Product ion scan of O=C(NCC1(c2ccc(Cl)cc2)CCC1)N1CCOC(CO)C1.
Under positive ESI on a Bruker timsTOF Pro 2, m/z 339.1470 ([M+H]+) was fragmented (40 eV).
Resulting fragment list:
strong (>30%): 100.076 [C5H10NO+] 118.087 [C5H12NO2+] 125.016 [C7H6Cl+]
medium (5-30%): 74.060 [C3H8NO+] 88.076 [C4H10NO+]
weak (<5%): 70.066 [C4H8N+] 82.065 [C5H8N+]
Collision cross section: 170.2
